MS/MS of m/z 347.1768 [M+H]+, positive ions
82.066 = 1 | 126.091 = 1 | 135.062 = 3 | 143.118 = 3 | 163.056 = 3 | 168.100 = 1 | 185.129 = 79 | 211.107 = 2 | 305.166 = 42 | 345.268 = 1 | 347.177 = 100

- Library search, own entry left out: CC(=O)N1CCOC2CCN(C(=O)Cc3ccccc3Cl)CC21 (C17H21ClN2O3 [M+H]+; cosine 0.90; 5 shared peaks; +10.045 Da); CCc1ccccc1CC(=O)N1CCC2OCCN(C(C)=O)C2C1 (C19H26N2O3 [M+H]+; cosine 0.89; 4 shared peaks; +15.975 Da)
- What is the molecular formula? C19H23FN2O3
- Assign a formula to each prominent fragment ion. 305.166 C17H22FN2O2+, 185.129 C9H17N2O2+, 135.062 C9H8F+
- Report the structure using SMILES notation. N1(C(=O)CC=Cc2ccccc2F)CCC2OCCN(C(C)=O)C2C1
- Identify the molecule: 1-{4-acetyl-octahydro-2H-pyrido[4,3-b][1,4]oxazin-6-yl}-4-(2-fluorophenyl)but-3-en-1-one
- Which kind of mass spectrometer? Bruker timsTOF Pro 2
- Which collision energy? 20 eV
- Collision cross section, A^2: 182.4
